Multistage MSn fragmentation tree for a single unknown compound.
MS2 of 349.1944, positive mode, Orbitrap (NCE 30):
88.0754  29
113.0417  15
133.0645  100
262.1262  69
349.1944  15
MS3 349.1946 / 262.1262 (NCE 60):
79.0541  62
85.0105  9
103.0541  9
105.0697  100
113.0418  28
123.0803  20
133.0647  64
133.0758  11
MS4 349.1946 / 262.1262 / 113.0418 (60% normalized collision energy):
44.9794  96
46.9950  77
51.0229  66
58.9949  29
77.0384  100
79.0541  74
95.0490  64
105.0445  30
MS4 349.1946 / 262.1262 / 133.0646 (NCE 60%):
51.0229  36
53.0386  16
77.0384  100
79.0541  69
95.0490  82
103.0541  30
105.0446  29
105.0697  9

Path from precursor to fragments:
C19H29N2O2S+, minus C4H9NO gives C15H20NOS+, minus C9H11NO gives C6H9S+
C19H29N2O2S+, minus C4H9NO gives C15H20NOS+, minus C6H11NS gives C9H9O+
Adduct: [M+H]+
Formula: C19H28N2O2S
Name: 2,5-dimethyl-N-{[4-(morpholin-4-yl)thian-4-yl]methyl}benzamide
Smiles: Cc1ccc(C)c(C(=O)NCC2(N3CCOCC3)CCSCC2)c1
